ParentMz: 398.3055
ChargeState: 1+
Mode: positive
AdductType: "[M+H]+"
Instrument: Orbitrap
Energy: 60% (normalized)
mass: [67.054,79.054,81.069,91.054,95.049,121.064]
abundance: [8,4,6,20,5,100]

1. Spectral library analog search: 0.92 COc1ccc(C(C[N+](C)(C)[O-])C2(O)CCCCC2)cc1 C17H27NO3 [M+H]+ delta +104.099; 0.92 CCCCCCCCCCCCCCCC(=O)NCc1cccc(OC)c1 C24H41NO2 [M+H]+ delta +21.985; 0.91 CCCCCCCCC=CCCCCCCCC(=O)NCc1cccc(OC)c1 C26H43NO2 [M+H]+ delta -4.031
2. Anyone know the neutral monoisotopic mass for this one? 397.2981
3. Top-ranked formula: C26H39NO2
4. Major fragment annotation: 121.064 C8H9O+; 95.049 C6H7O+; 91.054 C7H7+; 81.069 C6H9+; 79.054 C6H7+; 67.054 C5H7+
5. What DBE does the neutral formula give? 8
6. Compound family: Benzenoids > Phenol ethers
7. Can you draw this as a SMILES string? CCC=CCC=CCC=CCCCCCCCC(=O)NCc1cccc(OC)c1
8. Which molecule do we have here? FZ9FWW7N2Q
